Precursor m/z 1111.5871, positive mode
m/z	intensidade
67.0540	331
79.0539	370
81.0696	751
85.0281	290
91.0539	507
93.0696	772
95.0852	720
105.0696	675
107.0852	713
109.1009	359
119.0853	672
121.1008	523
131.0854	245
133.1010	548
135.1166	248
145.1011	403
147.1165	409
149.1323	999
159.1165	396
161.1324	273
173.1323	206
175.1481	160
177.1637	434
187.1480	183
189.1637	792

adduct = [M+H]+
formula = C53H90O24
precursor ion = C53H91O24+
fragments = 85.0281 C4H5O2+
class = Lipids and lipid-like molecules / Prenol lipids
np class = Terpenoids / Triterpenoids / Oleanane triterpenoids
groups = alcohol; glycoside
smiles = CC(COC1OC(CO)C(O)C(O)C1O)C1CCC2(CCC3(C)C(CCC4C5(C)CCC(OC6OC(CO)C(O)C(O)C6OC6OCC(O)C(O)C6O)C(C)(COC6OC(CO)C(O)C(O)C6O)C5CCC43C)C2O)CO1
name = Hosenkoside M
reported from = Impatiens balsamina
instrument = Orbitrap ID-X
collision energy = NCE 60%
